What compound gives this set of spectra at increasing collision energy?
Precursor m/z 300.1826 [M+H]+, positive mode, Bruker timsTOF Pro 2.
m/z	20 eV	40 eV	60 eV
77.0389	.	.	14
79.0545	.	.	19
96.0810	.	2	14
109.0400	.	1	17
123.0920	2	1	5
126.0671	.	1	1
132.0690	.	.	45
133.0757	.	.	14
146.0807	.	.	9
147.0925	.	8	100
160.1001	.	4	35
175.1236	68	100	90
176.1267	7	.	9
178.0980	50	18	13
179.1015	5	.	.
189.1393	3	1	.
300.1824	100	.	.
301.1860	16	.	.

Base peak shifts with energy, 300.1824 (C16H22N5O+) first, then 147.0925 (C9H11N2+) at the top of the ramp.
1. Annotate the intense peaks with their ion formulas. 178.0980 C9H12N3O+, 175.1236 C11H15N2+, 160.1001 C10H12N2+, 147.0925 C9H11N2+, 132.0690 C8H8N2+, 109.0400 C5H5N2O+
2. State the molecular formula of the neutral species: C16H21N5O
3. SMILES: COc1ccnc(N2CCCC2c2nc3c([nH]2)CCCC3)n1
4. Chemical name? 2-[1-(4-methoxypyrimidin-2-yl)pyrrolidin-2-yl]-4,5,6,7-tetrahydro-1H-1,3-benzodiazole
